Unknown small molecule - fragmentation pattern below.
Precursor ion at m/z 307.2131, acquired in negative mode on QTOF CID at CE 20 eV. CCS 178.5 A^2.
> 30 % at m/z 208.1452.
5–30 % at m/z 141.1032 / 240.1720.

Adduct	[M-H]-
Neutral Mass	308.2212
Precursor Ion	C16H27N4O2-
Fragments	240.1720 C12H22N3O2-, 208.1452 C11H18N3O-, 141.1032 C7H13N2O-
Formula	C16H28N4O2
Rdbe	5
Groups	amide; nitrile; urea; piperidine
Smiles	CC(C)CNC(=O)N1CCCC(CC(=O)NCC(C)C#N)C1
